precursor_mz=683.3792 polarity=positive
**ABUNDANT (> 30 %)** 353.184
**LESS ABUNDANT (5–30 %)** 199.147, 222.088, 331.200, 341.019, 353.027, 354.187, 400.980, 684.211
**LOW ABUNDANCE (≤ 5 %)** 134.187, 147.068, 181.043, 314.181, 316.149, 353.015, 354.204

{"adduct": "[2M+Na]+", "formula": "C19H26N2O3", "rdbe": "8", "name": "(2R,3S)-2-{1-[2-(4-methylphenyl)acetyl]piperidin-4-yl}oxolane-3-carboxamide", "smiles": "c1cc(C)ccc1CC(=O)N1CCC(C2OCCC2C(N)=O)CC1", "instrument": "Bruker timsTOF Pro 2", "collision_energy": "20/40/60 eV combined", "ccs": "248.9"}
